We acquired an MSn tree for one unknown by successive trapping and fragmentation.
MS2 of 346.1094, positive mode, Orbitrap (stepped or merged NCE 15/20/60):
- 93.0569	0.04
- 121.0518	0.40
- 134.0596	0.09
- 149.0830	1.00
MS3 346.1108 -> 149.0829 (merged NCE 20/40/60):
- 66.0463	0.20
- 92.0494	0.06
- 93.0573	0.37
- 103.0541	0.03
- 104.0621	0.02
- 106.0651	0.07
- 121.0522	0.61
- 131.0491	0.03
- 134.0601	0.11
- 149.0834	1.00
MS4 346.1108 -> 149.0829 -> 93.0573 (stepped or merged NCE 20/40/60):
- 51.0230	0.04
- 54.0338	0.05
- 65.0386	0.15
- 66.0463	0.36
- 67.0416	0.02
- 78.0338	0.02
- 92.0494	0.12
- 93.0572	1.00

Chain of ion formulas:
C18H20NO4S+ -(C9H9O3S)-> C9H11NO+ -(C3H4O)-> C6H7N+
Question: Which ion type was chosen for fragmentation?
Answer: [M+H]+
Question: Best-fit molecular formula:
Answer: C18H19NO4S
Question: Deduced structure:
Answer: O=S(=O)(Nc1cccc2c1OCCC2)c1ccc2c(c1)CCCO2
